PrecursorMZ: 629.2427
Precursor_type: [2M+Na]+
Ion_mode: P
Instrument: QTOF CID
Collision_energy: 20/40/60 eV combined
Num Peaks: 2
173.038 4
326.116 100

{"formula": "C17H18FNO3", "fragments": "326.116 C17H18FNNaO3+", "smiles": "C1(CO)CC(OC)CN1C(=O)c1ccc(F)c2ccccc12"}
